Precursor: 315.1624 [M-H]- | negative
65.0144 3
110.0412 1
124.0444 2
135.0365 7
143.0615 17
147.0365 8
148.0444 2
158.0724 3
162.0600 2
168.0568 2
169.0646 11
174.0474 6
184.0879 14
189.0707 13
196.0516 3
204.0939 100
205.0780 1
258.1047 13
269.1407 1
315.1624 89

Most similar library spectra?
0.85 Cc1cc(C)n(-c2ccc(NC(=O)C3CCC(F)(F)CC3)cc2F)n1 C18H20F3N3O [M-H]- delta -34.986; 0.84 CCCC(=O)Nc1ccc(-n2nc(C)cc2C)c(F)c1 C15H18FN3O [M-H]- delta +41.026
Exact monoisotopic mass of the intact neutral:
316.1699
Which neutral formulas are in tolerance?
C17H21FN4O (-0.8 ppm), C20H20N4 (+2.8 ppm), C12H21F5N4 (+3.3 ppm), C14H27F3O2S (+4.1 ppm); 14 CHNOPSFCl formulas within 5 ppm
Predicted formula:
C17H21FN4O
Structural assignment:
Cc1cc(C)n(-c2ccc(NC(=O)C3CCN(C)C3)cc2F)n1
Instrument:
Orbitrap ID-X, MSn scans merged into one pseudo-MS2
Energy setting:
NCE 20/40/45/60 merged
